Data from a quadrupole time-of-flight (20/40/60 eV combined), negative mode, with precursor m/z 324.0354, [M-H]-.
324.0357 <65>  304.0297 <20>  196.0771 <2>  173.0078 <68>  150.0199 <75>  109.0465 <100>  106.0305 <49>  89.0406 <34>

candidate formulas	C14H12FNO5S (+2.0 ppm), C17H9ClFN3O (+2.6 ppm), C15H5F2N5O2 (+4.8 ppm), C15H13F2NOS2 (+6.2 ppm), C9H15N3O6S2 (+7.5 ppm); 83 CHNOPSFCl formulas within 10 ppm
formula	C14H12FNO5S
neutral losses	FH (hydrogen fluoride) to 304.0297
name	4-(2-fluoro-6-methylbenzenesulfonamido)-3-hydroxybenzoic acid
smiles	c1cc(C)c(S(=O)(=O)Nc2ccc(C(=O)O)cc2O)c(F)c1
